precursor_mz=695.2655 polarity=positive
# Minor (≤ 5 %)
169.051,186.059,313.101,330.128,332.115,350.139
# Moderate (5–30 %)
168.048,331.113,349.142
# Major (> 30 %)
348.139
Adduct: [2M+H]+
Neutral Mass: 347.1304
Formula: C17H21N3O3S
Name: 2-tert-butyl-N-[4-(2-carbamoylethoxy)phenyl]-1,3-thiazole-4-carboxamide
Smiles: CC(C)(C)c1nc(C(=O)Nc2ccc(OCCC(N)=O)cc2)cs1
Instrument: Bruker timsTOF Pro 2
Collision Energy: 20/40/60 eV combined
Ccs: 276.6
